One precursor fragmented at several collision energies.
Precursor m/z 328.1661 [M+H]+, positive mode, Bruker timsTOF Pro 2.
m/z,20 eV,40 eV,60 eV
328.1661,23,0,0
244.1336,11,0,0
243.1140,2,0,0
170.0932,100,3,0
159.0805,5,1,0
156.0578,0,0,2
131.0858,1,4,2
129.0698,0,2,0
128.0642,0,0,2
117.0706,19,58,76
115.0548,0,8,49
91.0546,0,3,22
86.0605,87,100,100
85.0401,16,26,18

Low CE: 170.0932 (C7H12N3O2+) most intense. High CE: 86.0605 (C4H8NO+) most intense.
1. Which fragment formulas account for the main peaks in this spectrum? 244.1336 C15H18NO2+, 170.0932 C7H12N3O2+, 117.0706 C9H9+, 115.0548 C9H7+, 91.0546 C7H7+, 86.0605 C4H8NO+, 85.0401 C3H5N2O+
2. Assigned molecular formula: C18H21N3O3
3. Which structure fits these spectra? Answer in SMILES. Cc1nnc(C2COCCN2C(=O)CCC=Cc2ccccc2)o1
